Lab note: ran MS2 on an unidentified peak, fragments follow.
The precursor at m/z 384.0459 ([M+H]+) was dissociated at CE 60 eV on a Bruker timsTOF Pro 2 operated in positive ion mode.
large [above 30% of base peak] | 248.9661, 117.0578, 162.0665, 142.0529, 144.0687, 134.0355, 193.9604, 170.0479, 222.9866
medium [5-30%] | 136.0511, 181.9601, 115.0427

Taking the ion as [M+H]+, the neutral mass is 384.0459 - 1.0073 = 383.0386 Da.
The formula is C17H14BrN5O (+1.2 ppm, RDBE 13).
Product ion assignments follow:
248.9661 C10H6BrN2O+, loss of C7H9N3
222.9866 C9H8BrN2+, loss of C8H7N3O
170.0479 C8H4N5+, loss of C9H11BrO
162.0665 C8H8N3O+, loss of C9H7BrN2
144.0687 C9H8N2+, loss of C8H7BrN3O
142.0529 C9H6N2+, loss of C8H9BrN3O
134.0355 C6H4N3O+, loss of C11H11BrN2
Fragment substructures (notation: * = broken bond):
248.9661 *C(=O)c1cn(-c2ccc(Br)cc2)cn1
222.9866 *c1cn(-c2ccc(Br)cc2)cn1
162.0665 *C(=O)Nc1cnc(C2CC2)nc1
144.0687 *c1ccc(-n2cnc(*)c2)cc1
Here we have 1-(4-bromophenyl)-N-(2-cyclopropylpyrimidin-5-yl)-1H-imidazole-4-carboxamide, C17H14BrN5O, whose SMILES is O=C(Nc1cnc(C2CC2)nc1)c1cn(-c2ccc(Br)cc2)cn1.
